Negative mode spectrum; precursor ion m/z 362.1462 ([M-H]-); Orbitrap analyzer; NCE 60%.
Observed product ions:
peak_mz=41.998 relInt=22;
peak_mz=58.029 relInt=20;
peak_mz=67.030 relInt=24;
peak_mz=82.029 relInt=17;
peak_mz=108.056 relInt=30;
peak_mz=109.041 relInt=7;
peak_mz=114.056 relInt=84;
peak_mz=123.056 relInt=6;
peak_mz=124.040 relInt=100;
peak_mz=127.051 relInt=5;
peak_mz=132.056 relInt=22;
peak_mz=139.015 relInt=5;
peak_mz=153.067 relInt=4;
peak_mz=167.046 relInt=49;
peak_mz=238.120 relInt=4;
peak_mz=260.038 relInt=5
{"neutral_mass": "363.1543", "diagnostic_ions": "41.998 = cyanate", "formula": "C16H21N5O5", "smiles": "O=C1CCC(C(=O)NC(Cc2cnc[nH]2)C(=O)N2CCCC2C(=O)O)N1", "name": "Pglu-his-pro"}
